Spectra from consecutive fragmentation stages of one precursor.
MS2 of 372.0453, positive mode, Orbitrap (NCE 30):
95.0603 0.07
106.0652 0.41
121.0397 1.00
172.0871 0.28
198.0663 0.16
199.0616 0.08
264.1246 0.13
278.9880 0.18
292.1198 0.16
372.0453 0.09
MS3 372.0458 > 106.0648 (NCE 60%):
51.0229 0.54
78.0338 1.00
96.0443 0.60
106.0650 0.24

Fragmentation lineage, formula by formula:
C16H15BrN5O+ -(C9H7BrN4O)-> C7H8N+
What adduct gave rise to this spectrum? [M+H]+
Which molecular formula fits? C16H14BrN5O
Annotated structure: c1cccnc1CCNc1cnn(-c2ccccn2)c(=O)c1Br
